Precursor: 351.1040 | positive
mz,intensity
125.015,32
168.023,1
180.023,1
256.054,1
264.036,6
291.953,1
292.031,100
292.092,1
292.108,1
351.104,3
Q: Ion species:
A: [M+H]+
Q: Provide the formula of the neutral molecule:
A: C16H19ClN4OS
Q: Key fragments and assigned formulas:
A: 292.031 C13H11ClN3OS+; 264.036 C12H11ClN3S+; 125.015 C7H6Cl+
Q: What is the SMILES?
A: CCCNC(=O)CSc1cc(NCc2ccc(Cl)cc2)ncn1
Q: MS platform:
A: Orbitrap ID-X
Q: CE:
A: NCE 30
